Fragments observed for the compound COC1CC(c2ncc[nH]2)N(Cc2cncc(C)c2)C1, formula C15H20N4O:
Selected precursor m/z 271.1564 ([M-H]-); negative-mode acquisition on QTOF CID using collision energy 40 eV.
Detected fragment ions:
ProductMz | Intensity | ion
80.039 | 243 | C4H4N2-
92.051 | 999 | C6H6N-
93.046 | 518 | C5H5N2-
106.053 | 334 | C6H6N2-
117.045 | 671 | C7H5N2-
119.061 | 858 | C7H7N2-
131.047 | 234 | 
131.061 | 500 | C8H7N2-
132.056 | 431 | C7H6N3-
133.065 | 290 | 
157.076 | 291 | C10H9N2-
159.092 | 516 | C10H11N2-
Ion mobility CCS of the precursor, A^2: 167.0
